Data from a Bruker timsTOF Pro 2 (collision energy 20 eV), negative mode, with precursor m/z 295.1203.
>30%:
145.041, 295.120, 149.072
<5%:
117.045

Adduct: [M-H]-
Neutral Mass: 296.1273
Precursor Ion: C16H15N4O2-
Formula: C16H16N4O2
Groups: amide, benzene ring, pyridine, imidazole
Smiles: O=C(CCc1ccncc1)NCc1ccc2[nH]c(=O)[nH]c2c1
